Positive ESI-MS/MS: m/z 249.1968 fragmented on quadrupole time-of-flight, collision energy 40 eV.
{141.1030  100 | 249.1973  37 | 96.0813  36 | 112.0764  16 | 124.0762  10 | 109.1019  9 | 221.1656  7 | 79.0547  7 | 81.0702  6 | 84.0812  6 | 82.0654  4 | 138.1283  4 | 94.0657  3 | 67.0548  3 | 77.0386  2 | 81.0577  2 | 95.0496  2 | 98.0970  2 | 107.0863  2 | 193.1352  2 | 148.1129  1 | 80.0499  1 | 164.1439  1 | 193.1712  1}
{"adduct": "[M+H]+", "formula": "C15H24N2O", "fragments": "141.1030 C7H13N2O+; 112.0764 C6H10NO+; 96.0813 C6H10N+", "diagnostic_ions": "84.0812 = tetrahydropyridinium (piperidine type)", "smiles": "O=C(NC1(C2CCC2)CCC1)C12CCN(CC1)C2"}
